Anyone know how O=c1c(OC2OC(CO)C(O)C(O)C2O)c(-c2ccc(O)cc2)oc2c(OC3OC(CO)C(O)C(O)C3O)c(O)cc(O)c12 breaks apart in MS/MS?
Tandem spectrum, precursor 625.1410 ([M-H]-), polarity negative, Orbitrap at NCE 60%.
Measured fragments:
- INTENSE, over 30%: 255.029 [C14H7O5-], 271.024 [C14H7O6-], 299.019 [C15H7O7-], 300.027 [C15H8O7-]
- MODERATE, 5 to 30%: 243.029, 272.032 [C14H8O6-], 301.035 [C15H9O7-]
- FAINT, up to 5%: 165.990
